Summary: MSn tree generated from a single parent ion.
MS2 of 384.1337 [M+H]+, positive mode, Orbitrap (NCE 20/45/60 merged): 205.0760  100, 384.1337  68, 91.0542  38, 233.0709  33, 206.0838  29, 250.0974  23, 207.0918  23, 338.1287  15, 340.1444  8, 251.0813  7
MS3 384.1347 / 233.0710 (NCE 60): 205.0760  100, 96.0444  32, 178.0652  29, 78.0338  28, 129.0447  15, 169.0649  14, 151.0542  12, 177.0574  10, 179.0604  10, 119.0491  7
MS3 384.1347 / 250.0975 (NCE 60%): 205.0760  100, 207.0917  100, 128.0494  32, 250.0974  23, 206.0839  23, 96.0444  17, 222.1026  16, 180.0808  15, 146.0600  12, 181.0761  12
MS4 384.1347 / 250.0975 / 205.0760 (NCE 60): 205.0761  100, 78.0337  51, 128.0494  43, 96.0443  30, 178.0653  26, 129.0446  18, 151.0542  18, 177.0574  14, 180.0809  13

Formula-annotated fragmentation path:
C23H18N3O3+, minus C8H9NO2 gives C15H9N2O+
C23H18N3O3+, minus C8H6O2 gives C15H12N3O+, minus CH3NO gives C14H9N2+
Question: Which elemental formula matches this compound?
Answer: C23H17N3O3
Question: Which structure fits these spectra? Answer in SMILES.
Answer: O=C(NC(C(=O)O)c1ccccc1)c1cc(-c2ccccn2)nc2ccccc12
